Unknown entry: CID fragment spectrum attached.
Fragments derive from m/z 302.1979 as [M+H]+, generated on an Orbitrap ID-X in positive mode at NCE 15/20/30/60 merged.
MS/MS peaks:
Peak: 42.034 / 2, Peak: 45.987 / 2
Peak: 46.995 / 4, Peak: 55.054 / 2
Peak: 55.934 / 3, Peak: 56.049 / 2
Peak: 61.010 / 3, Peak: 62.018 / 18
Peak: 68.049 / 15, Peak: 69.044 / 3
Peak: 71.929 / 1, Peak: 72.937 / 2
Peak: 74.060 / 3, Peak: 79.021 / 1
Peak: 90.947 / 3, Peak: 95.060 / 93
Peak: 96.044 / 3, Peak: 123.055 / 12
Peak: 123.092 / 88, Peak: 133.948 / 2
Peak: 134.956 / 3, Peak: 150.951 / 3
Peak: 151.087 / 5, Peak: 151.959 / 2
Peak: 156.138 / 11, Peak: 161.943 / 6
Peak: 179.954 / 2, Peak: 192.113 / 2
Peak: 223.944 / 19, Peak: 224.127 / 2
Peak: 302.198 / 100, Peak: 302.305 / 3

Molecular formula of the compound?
C16H23N5O
Report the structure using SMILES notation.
CCOc1ncnc2c1CN(CCc1cnn(CC)c1)CC2
